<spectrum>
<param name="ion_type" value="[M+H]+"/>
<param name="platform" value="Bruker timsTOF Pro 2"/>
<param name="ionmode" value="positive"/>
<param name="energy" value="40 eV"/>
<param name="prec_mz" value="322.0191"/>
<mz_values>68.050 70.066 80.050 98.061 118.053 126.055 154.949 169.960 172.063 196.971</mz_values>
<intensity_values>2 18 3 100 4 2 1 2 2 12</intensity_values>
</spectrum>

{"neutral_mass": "321.0113", "precursor_ion": "C13H13BrN3O2+", "fragments": "196.971 C7H6BrN2+, 98.061 C5H8NO+, 70.066 C4H8N+", "diagnostic_ions": "70.066 = pyrrolinium (proline/pyrrolidine immonium)", "formula": "C13H12BrN3O2", "groups": "lactam; benzene ring; aryl bromide", "smiles": "CN1CC(c2nc(-c3ccccc3Br)no2)CC1=O"}
